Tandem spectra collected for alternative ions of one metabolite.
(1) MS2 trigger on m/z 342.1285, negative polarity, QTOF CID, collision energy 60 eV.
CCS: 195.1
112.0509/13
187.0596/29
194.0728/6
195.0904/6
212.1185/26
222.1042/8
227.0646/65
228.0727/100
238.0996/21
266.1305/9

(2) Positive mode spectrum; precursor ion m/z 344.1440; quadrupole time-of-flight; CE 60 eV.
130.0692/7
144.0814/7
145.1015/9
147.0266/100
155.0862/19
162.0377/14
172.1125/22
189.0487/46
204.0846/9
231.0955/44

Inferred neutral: 343.1358 from 342.1285 as [M-H]-; 343.1367 from 344.1440 as [M+H]+
1. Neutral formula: C18H21N3O2S
2. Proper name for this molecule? 2-acetamido-N-[4-(5,6,7,8-tetrahydronaphthalen-2-yl)-1,3-thiazol-2-yl]propanamide
3. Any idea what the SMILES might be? CC(=O)NC(C)C(=O)Nc1nc(-c2ccc3c(c2)CCCC3)cs1
